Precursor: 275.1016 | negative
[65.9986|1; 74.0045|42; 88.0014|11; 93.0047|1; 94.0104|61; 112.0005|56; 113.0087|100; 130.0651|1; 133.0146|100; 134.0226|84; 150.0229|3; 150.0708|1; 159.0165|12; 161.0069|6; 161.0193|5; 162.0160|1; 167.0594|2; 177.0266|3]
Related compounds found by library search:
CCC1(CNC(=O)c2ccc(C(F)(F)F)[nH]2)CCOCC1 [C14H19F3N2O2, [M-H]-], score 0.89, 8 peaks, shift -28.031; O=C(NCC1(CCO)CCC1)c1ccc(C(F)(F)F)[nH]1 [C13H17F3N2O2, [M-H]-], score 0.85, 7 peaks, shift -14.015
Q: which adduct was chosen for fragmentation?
[M-H]-
Candidate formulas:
C12H15F3N2O2 (+1.1 ppm), C15H17FN2S (-2.8 ppm), C11H20ClF3O2 (-5.5 ppm); 24 CHNOPSFCl formulas within 10 ppm
Which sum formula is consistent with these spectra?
C12H15F3N2O2
Q: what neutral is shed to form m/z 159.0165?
C6H12O2
Unsaturation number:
5
Propose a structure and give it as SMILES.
CCC1(CNC(=O)c2ccc(C(F)(F)F)[nH]2)COC1
What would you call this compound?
N-[(3-ethyloxetan-3-yl)methyl]-5-(trifluoromethyl)-1H-pyrrole-2-carboxamide
Instrument:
Bruker timsTOF Pro 2
Energy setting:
60 eV
CCS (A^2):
160.4
